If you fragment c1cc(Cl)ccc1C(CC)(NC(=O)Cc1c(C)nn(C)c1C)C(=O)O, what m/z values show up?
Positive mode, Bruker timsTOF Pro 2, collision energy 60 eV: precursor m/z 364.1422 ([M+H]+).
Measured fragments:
strong (>30%): 123.0922 [C7H11N2+]
medium (5-30%): 82.0654 125.0158 [C7H6Cl+]
weak (<5%): 77.0390 [C6H5+] 109.0770 [C6H9N2+] 151.0871 [C8H11N2O+] 168.1131 [C8H14N3O+]
Ion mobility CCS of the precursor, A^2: 189.0
